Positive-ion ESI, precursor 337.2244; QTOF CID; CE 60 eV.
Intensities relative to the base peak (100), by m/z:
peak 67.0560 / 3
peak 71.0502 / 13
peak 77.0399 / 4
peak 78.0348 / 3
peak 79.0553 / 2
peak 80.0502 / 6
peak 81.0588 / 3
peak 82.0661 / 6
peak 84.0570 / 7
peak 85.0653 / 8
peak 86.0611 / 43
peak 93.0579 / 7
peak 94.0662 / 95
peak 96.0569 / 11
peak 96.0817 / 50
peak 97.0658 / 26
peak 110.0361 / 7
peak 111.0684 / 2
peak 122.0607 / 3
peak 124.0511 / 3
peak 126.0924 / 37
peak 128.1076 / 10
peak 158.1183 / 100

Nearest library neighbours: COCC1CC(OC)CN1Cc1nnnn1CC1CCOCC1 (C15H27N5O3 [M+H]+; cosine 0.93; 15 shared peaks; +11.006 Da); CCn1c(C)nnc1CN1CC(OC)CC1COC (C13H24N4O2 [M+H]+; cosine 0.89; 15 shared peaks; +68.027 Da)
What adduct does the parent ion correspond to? [M+H]+
What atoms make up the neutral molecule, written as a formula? C17H28N4O3
What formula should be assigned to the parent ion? C17H29N4O3+
What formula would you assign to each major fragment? 158.1183 C8H16NO2+; 96.0817 C6H10N+; 94.0662 C6H8N+
2D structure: C1C(OC)CC(COC)N1CC(=O)Nc1ccnn1C1CCCC1
